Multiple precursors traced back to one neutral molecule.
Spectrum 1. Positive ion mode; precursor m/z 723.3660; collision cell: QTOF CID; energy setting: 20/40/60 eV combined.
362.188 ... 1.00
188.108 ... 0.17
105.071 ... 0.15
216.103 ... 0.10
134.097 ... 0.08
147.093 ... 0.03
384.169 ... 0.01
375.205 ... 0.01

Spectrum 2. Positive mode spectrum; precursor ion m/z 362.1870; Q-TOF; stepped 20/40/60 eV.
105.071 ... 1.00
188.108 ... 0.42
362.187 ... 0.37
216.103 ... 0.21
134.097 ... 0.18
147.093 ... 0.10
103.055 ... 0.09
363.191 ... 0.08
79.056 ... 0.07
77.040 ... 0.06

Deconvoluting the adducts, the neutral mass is 361.1794 from 723.3660 as [2M+H]+, 361.1797 from 362.1870 as [M+H]+.
Which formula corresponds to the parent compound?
C22H23N3O2
Formula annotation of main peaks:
from the [M+H]+ precursor, 188.108 C12H14NO+; 147.093 C9H11N2+; 134.097 C9H12N+; 105.071 C8H9+; 103.055 C8H7+
Write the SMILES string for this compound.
CCc1ccc(-c2noc(C3CC(=O)N(CCc4ccccc4)C3)n2)cc1
